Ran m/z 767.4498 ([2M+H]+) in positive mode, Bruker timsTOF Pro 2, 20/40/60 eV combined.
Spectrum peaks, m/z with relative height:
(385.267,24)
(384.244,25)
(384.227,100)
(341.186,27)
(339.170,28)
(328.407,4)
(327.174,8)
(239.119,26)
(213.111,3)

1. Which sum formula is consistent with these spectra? C22H29N3O3
2. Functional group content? amide; alcohol; tertiary amine; benzene ring; pyridine
3. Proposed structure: N1(CC)CCc2nc3ccccc3c(C(=O)N(C)CC3(O)CCOCC3)c2C1
